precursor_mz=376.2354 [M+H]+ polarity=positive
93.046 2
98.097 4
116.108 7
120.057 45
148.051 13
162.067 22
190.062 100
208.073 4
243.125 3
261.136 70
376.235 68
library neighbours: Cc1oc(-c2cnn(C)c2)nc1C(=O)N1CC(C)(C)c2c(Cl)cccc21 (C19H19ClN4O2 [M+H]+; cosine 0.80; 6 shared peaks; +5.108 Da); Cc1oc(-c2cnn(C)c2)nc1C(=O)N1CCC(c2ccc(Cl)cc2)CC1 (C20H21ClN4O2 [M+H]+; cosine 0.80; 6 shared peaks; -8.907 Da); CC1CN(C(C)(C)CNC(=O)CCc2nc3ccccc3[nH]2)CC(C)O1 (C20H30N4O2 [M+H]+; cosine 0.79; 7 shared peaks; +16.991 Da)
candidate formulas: C11H31ClFN9O2 (+2.1 ppm), C19H29N5O3 (+2.9 ppm), C19H37NO2S2 (+4.1 ppm), C14H29F4N5O2 (+6.4 ppm), C14H27F2N9O (-6.8 ppm); 27 CHNOPSFCl formulas within 10 ppm
formula: C19H29N5O3
precursor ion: C19H30N5O3+
smiles: Cc1oc(-c2cnn(C)c2)nc1C(=O)NCC(C)(C)N1CC(C)OC(C)C1
instrument: Bruker timsTOF Pro 2
collision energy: 20/40/60 eV combined
ccs: 201.2
